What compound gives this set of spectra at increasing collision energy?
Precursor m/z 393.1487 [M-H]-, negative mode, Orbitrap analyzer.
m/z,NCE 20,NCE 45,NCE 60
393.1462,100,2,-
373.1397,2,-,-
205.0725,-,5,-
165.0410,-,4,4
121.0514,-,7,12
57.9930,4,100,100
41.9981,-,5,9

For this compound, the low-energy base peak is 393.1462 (C20H18FN6O2-) and the high-energy base peak is 57.9930 (CNO2-).
Question: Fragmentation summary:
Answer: 121.0514 C5H5N4-; 57.9930 CNO2-
Question: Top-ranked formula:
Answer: C20H19FN6O2
Question: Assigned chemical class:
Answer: Organoheterocyclic compounds > Quinolines and derivatives > Haloquinolines
Question: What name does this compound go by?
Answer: Nanatinostat
Question: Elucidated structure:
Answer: O=C(NO)c1cnc(N2CC3C(C2)C3NCc2ccc3cc(F)ccc3n2)nc1
